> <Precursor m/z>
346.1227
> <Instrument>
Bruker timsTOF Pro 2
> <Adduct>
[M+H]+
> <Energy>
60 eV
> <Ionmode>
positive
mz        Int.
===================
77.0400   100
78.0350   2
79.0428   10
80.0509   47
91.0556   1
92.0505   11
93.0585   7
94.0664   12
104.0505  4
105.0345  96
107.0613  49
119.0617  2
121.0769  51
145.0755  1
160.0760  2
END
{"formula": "C17H19N3O3S", "smiles": "CN(Cc1ccncc1)S(=O)(=O)C1CN(C(=O)c2ccccc2)C1"}
